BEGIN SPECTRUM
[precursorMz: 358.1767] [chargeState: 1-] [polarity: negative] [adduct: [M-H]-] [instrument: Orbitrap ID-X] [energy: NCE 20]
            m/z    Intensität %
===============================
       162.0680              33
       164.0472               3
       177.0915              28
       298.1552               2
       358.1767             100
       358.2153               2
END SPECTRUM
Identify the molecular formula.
C19H25N3O4
Which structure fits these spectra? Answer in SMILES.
c1c(CN2CCc3cc(OC)c(OC)cc3C2CC(=O)O)c(C)nn1C
